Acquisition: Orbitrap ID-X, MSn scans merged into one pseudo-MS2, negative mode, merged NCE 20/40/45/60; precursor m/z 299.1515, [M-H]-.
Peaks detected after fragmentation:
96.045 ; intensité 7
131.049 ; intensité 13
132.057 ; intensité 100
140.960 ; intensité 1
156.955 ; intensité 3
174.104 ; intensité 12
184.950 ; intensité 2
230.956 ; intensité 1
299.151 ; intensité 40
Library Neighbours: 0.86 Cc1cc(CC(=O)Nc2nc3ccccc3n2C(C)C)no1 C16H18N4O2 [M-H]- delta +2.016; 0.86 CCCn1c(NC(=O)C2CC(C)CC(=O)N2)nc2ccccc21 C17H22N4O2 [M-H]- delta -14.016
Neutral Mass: 300.1586
Candidate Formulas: C8H22ClFN8O (-0.5 ppm), C16H20N4O2 (+0.5 ppm), C16H28OS2 (+2.1 ppm), C11H21ClN8 (+3.4 ppm), C11H20F4N4O (+4.8 ppm); 13 CHNOPSFCl formulas within 5 ppm
Formula: C16H20N4O2
Precursor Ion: C16H19N4O2-
Smiles: CCCn1c(NC(=O)C2CCCC(=O)N2)nc2ccccc21
